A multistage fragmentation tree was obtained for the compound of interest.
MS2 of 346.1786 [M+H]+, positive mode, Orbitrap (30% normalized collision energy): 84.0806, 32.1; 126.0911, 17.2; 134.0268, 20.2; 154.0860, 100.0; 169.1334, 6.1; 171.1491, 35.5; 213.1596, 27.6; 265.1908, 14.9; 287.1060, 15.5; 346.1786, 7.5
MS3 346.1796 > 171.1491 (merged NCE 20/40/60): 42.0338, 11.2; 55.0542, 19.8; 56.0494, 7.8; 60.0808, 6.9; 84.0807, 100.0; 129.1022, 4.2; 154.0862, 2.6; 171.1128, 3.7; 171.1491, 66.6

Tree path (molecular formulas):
C15H28N3O4S+ -(C6H9NO3S)-> C9H19N2O+
FORMULA: C15H27N3O4S
SMILES: CC(C)N1C(=O)CN(C(=O)CC2(C)CCS(=O)(=O)N2)CC1(C)C
